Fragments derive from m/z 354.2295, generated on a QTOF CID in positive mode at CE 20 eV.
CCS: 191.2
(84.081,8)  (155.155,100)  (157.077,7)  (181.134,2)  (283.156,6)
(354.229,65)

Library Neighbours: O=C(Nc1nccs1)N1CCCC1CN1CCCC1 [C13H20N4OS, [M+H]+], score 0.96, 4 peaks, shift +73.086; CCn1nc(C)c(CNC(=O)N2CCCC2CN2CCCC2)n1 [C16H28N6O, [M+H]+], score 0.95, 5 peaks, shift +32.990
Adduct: [M+H]+
Neutral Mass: 353.2216
Formula: C20H27N5O
Precursor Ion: C20H28N5O+
Smiles: O=C(NCc1cnn(-c2ccccc2)c1)N1CCCC1CN1CCCC1
